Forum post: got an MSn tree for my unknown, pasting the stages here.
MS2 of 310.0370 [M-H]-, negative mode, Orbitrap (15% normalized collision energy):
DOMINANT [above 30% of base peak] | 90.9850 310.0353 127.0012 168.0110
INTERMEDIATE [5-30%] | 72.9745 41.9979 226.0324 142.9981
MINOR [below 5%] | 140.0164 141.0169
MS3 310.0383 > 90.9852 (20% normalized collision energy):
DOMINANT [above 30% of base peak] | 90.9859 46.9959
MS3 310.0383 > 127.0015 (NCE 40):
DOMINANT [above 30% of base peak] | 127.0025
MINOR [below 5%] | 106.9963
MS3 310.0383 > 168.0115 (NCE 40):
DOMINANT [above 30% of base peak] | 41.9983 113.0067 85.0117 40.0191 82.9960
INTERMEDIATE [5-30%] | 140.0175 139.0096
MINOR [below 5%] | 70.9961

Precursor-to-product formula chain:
C14H13FNO2S2- -(C8H9NO2S)-> C6H4FS-
C14H13FNO2S2- -(C7H7FS)-> C7H6NO2S-
Formula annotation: C14H14FNO2S2
Annotation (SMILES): O=C(CSc1ccc(F)cc1)NCC(O)c1ccsc1
